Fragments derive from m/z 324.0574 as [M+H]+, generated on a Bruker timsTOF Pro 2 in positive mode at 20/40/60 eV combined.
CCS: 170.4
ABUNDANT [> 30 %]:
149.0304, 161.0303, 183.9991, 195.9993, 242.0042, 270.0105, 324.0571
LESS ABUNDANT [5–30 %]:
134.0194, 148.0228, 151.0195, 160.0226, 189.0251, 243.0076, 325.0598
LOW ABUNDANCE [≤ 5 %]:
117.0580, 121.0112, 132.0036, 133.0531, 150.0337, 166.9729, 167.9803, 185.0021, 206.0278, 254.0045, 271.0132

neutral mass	323.0495
fragments	270.0105 C10H9ClN3O2S+
formula	C14H14ClN3O2S
smiles	O=C(COCC1CC1)Nc1cccc(-c2nnsc2Cl)c1
